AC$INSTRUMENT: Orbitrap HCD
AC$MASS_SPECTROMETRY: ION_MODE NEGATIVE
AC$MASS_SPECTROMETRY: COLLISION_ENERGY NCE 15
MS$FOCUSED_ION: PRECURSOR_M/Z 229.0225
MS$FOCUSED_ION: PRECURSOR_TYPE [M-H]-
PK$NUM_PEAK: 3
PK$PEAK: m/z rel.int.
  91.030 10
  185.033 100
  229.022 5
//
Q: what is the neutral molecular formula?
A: C9H5F3N2O2
Q: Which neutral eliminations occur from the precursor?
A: CO2 (carbon dioxide) to 185.033
Q: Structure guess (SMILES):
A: O=C(O)c1cccn2cc(C(F)(F)F)nc12
Q: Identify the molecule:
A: 2-(Trifluoromethyl)imidazo[1,2-a]pyridine-8-carboxylic acid
